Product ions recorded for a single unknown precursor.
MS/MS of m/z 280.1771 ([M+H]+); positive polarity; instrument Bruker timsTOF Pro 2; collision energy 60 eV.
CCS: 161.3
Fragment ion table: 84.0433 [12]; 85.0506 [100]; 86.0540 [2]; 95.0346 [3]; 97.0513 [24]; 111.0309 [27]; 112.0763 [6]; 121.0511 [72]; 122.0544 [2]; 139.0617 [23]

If [M+H]+ is correct, the neutral compound is 280.1771 - 1.0073 = 279.1698 Da.
10 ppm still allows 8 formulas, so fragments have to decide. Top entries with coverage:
C13H21N5O2 +1.1 ppm, 98%
C11H26N3O3P -4.9 ppm, 98%
C12H26ClN3O2 -5.5 ppm, 82%
C12H25NO6 +5.9 ppm, 73%
Tied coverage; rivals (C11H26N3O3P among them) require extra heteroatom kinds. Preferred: C13H21N5O2, +1.1 ppm, RDBE 6.
How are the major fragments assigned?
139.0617 C5H7N4O+, loss of C8H15NO
121.0511 C5H5N4+, loss of C8H17NO2
111.0309 C3H3N4O+, loss of C10H19NO
97.0513 C3H5N4+, loss of C10H17NO2
85.0506 C2H5N4+, loss of C11H17NO2
Which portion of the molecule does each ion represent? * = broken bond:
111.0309 *C(=O)Nc1ncnn1*
85.0506 *Nc1ncnn1*
Annotation: CCN1CC(C(=O)Nc2ncnn2C(C)(C)C)CC1=O, C13H21N5O2
